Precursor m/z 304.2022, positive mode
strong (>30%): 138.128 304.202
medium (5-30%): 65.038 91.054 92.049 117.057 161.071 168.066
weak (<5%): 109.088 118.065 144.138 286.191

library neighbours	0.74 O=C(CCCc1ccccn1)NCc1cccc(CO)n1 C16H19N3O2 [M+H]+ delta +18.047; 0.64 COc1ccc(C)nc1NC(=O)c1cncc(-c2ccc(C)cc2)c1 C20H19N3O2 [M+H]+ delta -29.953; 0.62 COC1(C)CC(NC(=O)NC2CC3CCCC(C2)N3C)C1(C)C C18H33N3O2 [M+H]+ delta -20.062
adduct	[M+H]+
formula	C17H25N3O2
precursor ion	C17H26N3O2+
name	N-[(1-cyclopropylpiperidin-4-yl)methyl]-3-methoxy-5-methylpyridine-2-carboxamide
smiles	COc1cc(C)cnc1C(=O)NCC1CCN(C2CC2)CC1
instrument	Orbitrap ID-X, MSn scans merged into one pseudo-MS2
collision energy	merged NCE 20/30/40/60
